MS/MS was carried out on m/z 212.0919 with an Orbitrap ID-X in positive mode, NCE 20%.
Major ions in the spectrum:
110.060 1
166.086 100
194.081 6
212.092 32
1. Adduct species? [M+H]+
2. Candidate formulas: C10H13NO4 (+0.8 ppm), C8H15F2NOS (+1.8 ppm), C7H14FNO5 (-4.6 ppm), C5H14ClN5O2 (+4.8 ppm)
3. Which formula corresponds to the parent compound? C10H13NO4
4. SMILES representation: Cc1ccn(CC(C)(O)C(=O)O)c(=O)c1
